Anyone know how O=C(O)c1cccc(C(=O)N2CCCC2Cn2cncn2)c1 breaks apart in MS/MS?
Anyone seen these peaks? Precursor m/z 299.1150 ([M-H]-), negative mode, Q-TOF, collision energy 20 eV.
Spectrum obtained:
strong (>30%): 177.079 [C8H9N4O-] 228.115 299.116 [C15H15N4O3-]
medium (5-30%): 68.027 [C2H2N3-] 186.068 255.127 [C14H15N4O-]
weak (<5%): 149.083 [C7H9N4-] 172.077 [C11H10NO-] 184.051
Ion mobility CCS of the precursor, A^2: 170.9
